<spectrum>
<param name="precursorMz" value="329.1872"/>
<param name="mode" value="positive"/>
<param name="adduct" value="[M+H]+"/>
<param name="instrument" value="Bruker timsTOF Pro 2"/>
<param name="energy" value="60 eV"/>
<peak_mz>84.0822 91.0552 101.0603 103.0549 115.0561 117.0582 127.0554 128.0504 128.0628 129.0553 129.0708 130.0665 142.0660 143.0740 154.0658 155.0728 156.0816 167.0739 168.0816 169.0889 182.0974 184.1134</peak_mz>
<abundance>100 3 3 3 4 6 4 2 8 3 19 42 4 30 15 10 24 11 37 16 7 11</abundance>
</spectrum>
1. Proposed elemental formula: C19H24N2O3
2. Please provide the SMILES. COC(=O)CC(C)C(=O)N1CCCCC1c1cc2ccccc2[nH]1
